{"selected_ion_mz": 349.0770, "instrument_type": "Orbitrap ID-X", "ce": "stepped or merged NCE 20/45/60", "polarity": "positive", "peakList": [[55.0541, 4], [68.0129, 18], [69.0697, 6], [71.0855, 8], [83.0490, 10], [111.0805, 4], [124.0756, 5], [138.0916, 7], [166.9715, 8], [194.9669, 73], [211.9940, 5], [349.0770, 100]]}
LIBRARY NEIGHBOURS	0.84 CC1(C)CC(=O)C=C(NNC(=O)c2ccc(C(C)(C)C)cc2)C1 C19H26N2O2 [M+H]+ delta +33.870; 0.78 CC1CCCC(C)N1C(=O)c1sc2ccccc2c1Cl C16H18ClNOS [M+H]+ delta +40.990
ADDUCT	[M+H]+
FORMULA	C17H17ClN2O2S
FRAGMENTS	194.9669 C9H4ClOS+, 166.9715 C8H4ClS+, 83.0490 C5H7O+, 71.0855 C5H11+, 68.0129 C3H2NO+
GROUPS	amide, ketone, benzene ring, thiophene, aryl chloride
SMILES	CC1(C)CC(=O)CC(=NNC(=O)c2sc3ccccc3c2Cl)C1
